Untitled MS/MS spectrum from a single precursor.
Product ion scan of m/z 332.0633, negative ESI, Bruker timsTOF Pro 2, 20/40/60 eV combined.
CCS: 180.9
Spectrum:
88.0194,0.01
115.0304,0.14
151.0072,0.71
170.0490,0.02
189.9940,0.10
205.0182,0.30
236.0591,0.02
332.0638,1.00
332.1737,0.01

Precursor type [M-H]-; M(neutral) = 332.0633 + 1.0073 = 333.0706 Da.
Of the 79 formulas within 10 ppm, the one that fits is C16H16ClN3OS (+0.9 ppm, RDBE 10).
Breaking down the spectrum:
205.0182 C10H6ClN2O-, loss of C6H9NS
189.9940 C9H3ClN2O-, loss of C7H12NS
151.0072 C7H4ClN2-, loss of C9H11NOS
115.0304 C7H3N2-, loss of C9H12ClNOS
Fragment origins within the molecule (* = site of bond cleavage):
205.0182 *C(C)C(=O)Nc1ccc(C#N)c(Cl)c1
189.9940 *C(*)C(=O)Nc1ccc(C#N)c(Cl)c1
151.0072 *Nc1ccc(C#N)c(Cl)c1
115.0304 *Nc1ccc(C#N)c(*)c1
Formula C16H16ClN3OS - structure CC(C(=O)Nc1ccc(C#N)c(Cl)c1)N(C)Cc1cccs1.
